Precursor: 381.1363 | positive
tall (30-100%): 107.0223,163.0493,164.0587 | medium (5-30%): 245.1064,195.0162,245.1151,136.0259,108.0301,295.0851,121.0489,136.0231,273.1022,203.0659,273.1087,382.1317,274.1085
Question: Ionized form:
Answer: [M+Na]+
Question: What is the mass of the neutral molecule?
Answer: 358.1463
Question: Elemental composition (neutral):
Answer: C18H22N4O2S
Question: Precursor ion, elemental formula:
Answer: C18H22N4NaO2S+
Question: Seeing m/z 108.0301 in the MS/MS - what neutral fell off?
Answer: C15H17N2OS
Question: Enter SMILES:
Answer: CC(Sc1nccn1-c1ccccc1C(C)C)C(=O)N1CCNC1=O
Question: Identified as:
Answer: 1-[2-({1-[2-(propan-2-yl)phenyl]-1H-imidazol-2-yl}sulfanyl)propanoyl]imidazolidin-2-one
Question: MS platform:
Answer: Bruker timsTOF Pro 2
Question: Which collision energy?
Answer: 40 eV
Question: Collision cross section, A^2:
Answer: 189.0
